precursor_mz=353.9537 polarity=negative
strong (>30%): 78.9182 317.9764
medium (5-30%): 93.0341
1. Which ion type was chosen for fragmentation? [M+Cl]-
2. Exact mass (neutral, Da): 318.9844
3. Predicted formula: C14H10BrNO3
4. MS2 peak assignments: 317.9764 C14H9BrNO3-, 93.0341 C6H5O-
5. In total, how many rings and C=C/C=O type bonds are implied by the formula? 10
6. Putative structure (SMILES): O=C(Nc1cccc(Br)c1)c1ccc2c(c1)OCO2
7. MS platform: Orbitrap ID-X
8. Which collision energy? merged NCE 15/20/60
